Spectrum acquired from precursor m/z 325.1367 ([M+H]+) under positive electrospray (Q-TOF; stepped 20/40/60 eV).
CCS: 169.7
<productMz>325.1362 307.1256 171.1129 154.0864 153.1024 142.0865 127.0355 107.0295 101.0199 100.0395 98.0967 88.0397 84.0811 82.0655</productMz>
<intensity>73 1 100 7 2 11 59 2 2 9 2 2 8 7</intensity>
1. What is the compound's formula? C16H18F2N2O3
2. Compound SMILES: O=C(Cc1cc(F)ccc1F)N1CCC(CN2CCOC2=O)C1
